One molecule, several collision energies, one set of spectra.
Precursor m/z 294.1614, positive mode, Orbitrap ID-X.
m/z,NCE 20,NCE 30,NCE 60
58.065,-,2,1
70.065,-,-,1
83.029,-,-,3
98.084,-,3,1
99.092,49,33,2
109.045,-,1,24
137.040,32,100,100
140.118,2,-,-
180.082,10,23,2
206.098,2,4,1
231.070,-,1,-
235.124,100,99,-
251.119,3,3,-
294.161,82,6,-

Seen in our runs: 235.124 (C13H16FN2O+) tops the low-energy scan, 137.040 (C8H6FO+) tops the high-energy scan.
Anyone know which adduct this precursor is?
[M+H]+
Q: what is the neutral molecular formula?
C15H20FN3O2
Molecular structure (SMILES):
CNC(=O)CN1CCN(C(=O)c2cc(C)ccc2F)CC1
